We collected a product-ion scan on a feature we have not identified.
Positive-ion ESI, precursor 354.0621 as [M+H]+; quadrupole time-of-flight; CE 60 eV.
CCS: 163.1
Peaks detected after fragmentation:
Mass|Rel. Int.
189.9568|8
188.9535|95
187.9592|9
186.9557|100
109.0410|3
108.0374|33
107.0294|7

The [M+H]+ assignment implies a neutral mass of 354.0621 - 1.0073 = 353.0548 Da.
Allowing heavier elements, C15H17BrFN3O fits at +2.6 ppm (RDBE 8).
Annotated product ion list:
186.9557 C7H5BrF+, loss of C8H13N3O
108.0374 C7H5F+, loss of C8H13BrN3O
107.0294 C7H4F+, loss of C8H14BrN3O
What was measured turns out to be COC1CC(c2ncc[nH]2)N(Cc2c(F)cccc2Br)C1, i.e. C15H17BrFN3O.
Exact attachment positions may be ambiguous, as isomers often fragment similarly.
